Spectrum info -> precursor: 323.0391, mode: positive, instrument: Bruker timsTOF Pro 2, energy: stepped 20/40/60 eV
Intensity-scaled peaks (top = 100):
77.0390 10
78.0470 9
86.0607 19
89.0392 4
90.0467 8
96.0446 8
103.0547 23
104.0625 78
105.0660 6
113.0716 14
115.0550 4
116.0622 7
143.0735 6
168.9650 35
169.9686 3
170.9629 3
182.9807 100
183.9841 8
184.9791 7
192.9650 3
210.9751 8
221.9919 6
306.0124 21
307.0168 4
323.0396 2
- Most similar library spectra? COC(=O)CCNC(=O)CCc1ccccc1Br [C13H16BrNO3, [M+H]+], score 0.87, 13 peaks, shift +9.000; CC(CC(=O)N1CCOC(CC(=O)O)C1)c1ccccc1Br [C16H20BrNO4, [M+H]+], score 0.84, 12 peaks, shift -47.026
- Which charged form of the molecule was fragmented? [M+H]+
- Mass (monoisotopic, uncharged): 322.0317
- Molecular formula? C14H15BrN2O2
- What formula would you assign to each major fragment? 306.0124 C14H13BrNO2+, 182.9807 C8H8Br+, 168.9650 C7H6Br+, 104.0625 C8H8+, 103.0547 C8H7+
- Any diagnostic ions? 77.0390 = phenyl
- SMILES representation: CCc1oncc1NC(=O)CCc1ccccc1Br
